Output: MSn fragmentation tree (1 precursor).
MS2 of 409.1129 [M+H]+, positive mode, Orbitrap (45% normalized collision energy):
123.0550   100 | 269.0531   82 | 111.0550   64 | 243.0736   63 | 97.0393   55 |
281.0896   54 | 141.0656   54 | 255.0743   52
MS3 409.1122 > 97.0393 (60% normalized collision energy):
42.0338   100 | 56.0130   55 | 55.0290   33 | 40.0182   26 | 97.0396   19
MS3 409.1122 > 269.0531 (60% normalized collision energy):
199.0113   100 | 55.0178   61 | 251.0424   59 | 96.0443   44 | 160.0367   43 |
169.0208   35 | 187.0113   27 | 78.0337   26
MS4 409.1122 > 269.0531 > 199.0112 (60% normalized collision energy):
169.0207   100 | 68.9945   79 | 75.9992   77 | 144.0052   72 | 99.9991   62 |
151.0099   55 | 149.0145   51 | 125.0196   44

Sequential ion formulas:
C18H16F3N4O4+ -(C14H11F3N2O3)-> C4H5N2O+
C18H16F3N4O4+ -(C6H8N2O2)-> C12H8F3N2O2+ -(C4H6O)-> C8H2F3N2O+
{"formula": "C18H15F3N4O4", "smiles": "O=C1C=CN(c2c(F)cc(N3CC(CNc4ccon4)OC3=O)c(F)c2F)CC1", "name": "Contezolid"}
